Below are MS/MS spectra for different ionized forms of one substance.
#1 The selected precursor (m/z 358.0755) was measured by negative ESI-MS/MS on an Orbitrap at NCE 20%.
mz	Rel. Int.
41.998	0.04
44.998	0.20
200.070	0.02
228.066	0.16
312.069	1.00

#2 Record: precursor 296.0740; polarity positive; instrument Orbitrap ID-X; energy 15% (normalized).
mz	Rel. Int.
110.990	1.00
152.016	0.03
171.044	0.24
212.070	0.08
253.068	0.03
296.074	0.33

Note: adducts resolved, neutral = 313.0773 from 358.0755 as [M+HCOO]-; 313.0773 from 296.0740 as [M+H-H2O]+.
- Provide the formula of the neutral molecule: C17H15NO3S
- Write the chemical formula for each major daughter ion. from the [M+HCOO]- precursor, 312.069 C17H14NO3S-; 228.066 C13H10NO3-; 41.998 CNO-
- SMILES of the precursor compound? c1cc(-c2ccco2)ccc1C(O)CNC(=O)c1cccs1
